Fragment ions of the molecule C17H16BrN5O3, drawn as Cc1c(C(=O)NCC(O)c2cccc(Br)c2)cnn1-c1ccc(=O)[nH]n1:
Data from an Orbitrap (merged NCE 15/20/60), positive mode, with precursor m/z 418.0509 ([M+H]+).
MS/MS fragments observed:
#1 146.0472|12%
#2 148.0502|28% <C7H6N3O+>
#3 161.0343|2%
#4 175.0614|2% <C8H7N4O+>
#5 197.9912|3% <C8H9BrN+>
#6 203.0562|100% <C9H7N4O2+>
#7 400.0400|11% <C17H15BrN5O2+>
